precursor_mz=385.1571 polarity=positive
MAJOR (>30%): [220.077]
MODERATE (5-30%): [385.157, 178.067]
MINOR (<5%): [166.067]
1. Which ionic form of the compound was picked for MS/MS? [M+H]+
2. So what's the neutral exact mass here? 384.1485
3. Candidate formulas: C15H25N6O2PS (+0.2 ppm), C18H22F2N2O5 (+0.4 ppm), C21H21FN2O4 (+3.4 ppm), C14H29N2O6PS (+3.7 ppm); 115 CHNOPSFCl formulas within 10 ppm
4. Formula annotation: C21H21FN2O4
5. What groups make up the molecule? carboxylic acid; amide; lactam; benzene ring; aryl fluoride
6. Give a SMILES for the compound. CN(Cc1ccc(C(=O)O)cc1)C(=O)CCN1C(=O)CCc2cc(F)ccc21
7. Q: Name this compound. 4-{[3-(6-fluoro-2-oxo-1,2,3,4-tetrahydroquinolin-1-yl)-N-methylpropanamido]methyl}benzoic acid
8. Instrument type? Bruker timsTOF Pro 2
9. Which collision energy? 20 eV
10. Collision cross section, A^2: 192.4
